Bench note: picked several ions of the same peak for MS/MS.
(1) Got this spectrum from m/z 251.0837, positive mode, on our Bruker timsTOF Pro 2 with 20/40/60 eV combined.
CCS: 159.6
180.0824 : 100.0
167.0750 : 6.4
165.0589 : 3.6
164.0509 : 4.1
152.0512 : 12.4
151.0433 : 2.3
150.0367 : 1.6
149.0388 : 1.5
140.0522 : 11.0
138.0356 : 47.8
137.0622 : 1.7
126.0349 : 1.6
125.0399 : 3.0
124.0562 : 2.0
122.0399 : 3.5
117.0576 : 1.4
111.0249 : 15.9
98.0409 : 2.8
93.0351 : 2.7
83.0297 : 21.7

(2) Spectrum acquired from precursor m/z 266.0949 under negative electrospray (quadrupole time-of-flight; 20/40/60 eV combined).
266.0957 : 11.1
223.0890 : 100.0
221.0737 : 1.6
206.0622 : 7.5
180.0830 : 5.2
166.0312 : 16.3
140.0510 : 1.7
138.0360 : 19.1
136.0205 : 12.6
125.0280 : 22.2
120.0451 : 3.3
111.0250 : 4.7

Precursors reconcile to 267.1030 from 251.0837 as [M+H-NH3]+; 267.1022 from 266.0949 as [M-H]-.
FORMULA	C12H14FN3O3
FRAGMENTS	from the [M-H]- precursor, 223.0890 C11H12FN2O2-, 166.0312 C8H5FNO2-, 138.0360 C7H5FNO-, 136.0205 C7H3FNO-, 125.0280 C6H4FNO-
SMILES	c12c(F)cccc1N(CC(=O)NC(N)=O)CC(C)O2
